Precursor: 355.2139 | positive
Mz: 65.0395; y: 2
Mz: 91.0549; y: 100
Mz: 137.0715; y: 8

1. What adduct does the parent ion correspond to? [M+H]+
2. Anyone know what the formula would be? C20H26N4O2
3. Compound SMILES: CCc1cc(C(=O)N2CC3OCCN(Cc4ccccc4)C3C2)n(C)n1
4. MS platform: Bruker timsTOF Pro 2
5. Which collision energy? 60 eV
